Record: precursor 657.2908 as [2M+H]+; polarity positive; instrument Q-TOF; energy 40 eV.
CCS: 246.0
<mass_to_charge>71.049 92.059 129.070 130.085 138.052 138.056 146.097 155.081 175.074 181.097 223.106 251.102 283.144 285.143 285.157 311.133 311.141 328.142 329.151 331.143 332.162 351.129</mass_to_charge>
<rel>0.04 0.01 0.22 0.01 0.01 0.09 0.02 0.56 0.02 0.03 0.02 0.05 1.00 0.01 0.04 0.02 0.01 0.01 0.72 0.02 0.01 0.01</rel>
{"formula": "C18H20N2O4", "fragments": "329.151 C18H21N2O4+; 283.144 C17H19N2O2+; 155.081 C7H11N2O2+; 138.056 C7H8NO2+; 129.070 C10H9+", "name": "(5S)-5-phenyl-1-[5-(propan-2-yl)-1,2-oxazole-3-carbonyl]pyrrolidine-2-carboxylic acid", "smiles": "CC(C)c1cc(C(=O)N2C(C(=O)O)CCC2c2ccccc2)no1"}
